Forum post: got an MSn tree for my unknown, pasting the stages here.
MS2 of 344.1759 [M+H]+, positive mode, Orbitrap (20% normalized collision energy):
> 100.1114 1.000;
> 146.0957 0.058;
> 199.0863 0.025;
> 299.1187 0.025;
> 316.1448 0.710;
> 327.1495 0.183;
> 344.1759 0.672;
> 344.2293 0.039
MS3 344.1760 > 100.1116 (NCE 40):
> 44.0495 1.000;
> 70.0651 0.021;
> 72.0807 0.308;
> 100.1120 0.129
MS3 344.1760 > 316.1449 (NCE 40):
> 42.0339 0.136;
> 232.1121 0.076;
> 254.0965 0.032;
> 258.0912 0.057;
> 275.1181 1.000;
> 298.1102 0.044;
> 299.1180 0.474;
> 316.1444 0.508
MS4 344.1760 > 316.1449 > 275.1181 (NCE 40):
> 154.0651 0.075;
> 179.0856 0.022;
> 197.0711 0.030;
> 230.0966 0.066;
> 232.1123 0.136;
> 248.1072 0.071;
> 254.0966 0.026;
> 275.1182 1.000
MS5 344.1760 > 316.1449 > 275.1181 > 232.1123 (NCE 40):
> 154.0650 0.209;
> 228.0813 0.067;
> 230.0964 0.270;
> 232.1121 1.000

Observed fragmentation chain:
C22H22N3O+ -(C2H4)-> C20H18N3O+ -(C2H3N)-> C18H15N2O+ -(CHNO)-> C17H14N+
formula: C22H21N3O
class: Pyridines and derivatives / Phenylpyridines
smiles: NC(=O)c1cnc(-c2ccc(C3(N)CCC3)cc2)c(-c2ccccc2)c1
name: AZD-26
